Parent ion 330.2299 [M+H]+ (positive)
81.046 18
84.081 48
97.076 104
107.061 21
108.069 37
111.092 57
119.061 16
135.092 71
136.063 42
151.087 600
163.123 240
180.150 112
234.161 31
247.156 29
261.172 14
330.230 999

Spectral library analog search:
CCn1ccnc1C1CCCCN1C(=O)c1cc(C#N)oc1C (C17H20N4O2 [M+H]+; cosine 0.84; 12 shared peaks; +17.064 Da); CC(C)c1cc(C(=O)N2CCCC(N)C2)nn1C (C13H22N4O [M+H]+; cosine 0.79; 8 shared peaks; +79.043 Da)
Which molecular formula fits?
C18H27N5O
Main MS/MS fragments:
180.150 C10H18N3+; 163.123 C10H15N2+; 151.087 C8H11N2O+
Structural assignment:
c1cn(CC)c(C2CCCCN2C(=O)c2cc(C(C)(C)C)n[nH]2)n1
Instrument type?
Bruker timsTOF Pro 2
Energy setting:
stepped 20/40/60 eV
